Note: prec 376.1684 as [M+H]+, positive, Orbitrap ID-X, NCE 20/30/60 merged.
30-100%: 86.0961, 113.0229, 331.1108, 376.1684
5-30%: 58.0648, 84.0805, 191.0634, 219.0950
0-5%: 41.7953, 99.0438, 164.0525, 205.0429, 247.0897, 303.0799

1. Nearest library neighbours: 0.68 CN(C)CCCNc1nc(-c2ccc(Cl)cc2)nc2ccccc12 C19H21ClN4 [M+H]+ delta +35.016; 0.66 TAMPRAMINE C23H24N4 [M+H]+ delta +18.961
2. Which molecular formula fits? C19H25N3O3S
3. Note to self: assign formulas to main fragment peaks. 331.1108 C17H19N2O3S+, 219.0950 C12H15N2S+, 191.0634 C10H11N2S+, 113.0229 C5H5O3+, 86.0961 C5H12N+, 84.0805 C5H10N+, 58.0648 C3H8N+
4. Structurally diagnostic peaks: 58.0648 = dimethyliminium
5. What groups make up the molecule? amide, tertiary amine, benzene ring, thiazole
6. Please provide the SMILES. Cc1cc(C)c2nc(N(CCCN(C)C)C(=O)C3=COCCO3)sc2c1
